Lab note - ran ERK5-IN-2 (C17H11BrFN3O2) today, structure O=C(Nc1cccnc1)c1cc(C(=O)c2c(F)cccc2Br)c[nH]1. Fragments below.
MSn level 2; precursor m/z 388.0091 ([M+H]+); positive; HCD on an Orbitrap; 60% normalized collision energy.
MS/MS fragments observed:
<mzs>68.0491 95.0600 121.0393 200.9347</mzs>
<intensities>3.6 100.0 10.9 7.5</intensities>
